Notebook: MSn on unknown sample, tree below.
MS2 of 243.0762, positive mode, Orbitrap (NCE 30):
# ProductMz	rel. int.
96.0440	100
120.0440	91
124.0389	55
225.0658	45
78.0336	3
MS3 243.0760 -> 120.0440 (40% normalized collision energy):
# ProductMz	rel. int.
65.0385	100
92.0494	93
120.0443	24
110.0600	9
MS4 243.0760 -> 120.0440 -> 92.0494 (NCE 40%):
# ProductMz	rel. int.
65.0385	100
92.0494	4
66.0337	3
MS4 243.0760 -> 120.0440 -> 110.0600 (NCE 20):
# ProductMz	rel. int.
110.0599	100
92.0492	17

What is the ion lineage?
C13H11N2O3+ -(C6H5NO2)-> C7H6NO+ -(CO)-> C6H6N+
Adduct: [M+H]+
Formula: C13H10N2O3
Smiles: O=C(O)c1ccc(NC(=O)c2ccccn2)cc1
Name: 4-(pyridine-2-amido)benzoic acid
